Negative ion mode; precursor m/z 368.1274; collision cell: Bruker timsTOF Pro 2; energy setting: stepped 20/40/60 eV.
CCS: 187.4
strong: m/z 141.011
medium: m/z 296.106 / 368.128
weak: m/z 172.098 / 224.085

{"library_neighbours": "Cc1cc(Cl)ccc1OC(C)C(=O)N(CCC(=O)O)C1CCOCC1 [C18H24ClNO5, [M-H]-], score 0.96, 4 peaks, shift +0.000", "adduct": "[M-H]-", "formula": "C18H24ClNO5", "precursor_ion": "C18H23ClNO5-", "fragments": "296.106 C15H19ClNO3-, 141.011 C7H6ClO-", "smiles": "Cc1ccc(Cl)c(OC(C)C(=O)N(CCC(=O)O)C2CCOCC2)c1"}
